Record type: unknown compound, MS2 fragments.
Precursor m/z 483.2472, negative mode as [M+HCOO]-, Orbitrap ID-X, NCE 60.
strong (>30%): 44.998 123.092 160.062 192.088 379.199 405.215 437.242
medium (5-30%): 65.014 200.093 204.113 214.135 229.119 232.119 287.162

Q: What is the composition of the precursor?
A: C23H31N8O4-
Q: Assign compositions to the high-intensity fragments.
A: 437.242 C22H29N8O2-; 405.215 C21H25N8O-; 379.199 C19H23N8O-; 287.162 C14H19N6O-; 232.119 C11H14N5O-; 214.135 C13H16N3-; 65.014 C3HN2-
Q: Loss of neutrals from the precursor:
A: CH2O2 (formic acid from the adduct) to 437.242
Q: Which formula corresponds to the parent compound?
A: C22H30N8O2
Q: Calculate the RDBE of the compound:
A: 12
Q: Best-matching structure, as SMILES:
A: COCCn1cnc2c(N3CC4CN(C(=O)c5cc(C(C)(C)C)[nH]n5)CC4C3)ncnc21
